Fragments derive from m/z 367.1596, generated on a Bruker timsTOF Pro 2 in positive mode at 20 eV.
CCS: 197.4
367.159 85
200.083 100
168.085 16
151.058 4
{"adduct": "[M+H]+", "neutral_mass": "366.1514", "formula": "C20H22N4OS", "precursor_ion": "C20H23N4OS+", "fragments": "200.083 C11H10N3O+; 168.085 C9H14NS+; 151.058 C9H11S+", "name": "4-ethyl-N-(3-methyl-1-phenyl-1H-pyrazol-4-yl)-4H,5H,6H,7H-thieno[3,2-c]pyridine-5-carboxamide", "smiles": "CCC1c2ccsc2CCN1C(=O)Nc1cn(-c2ccccc2)nc1C"}
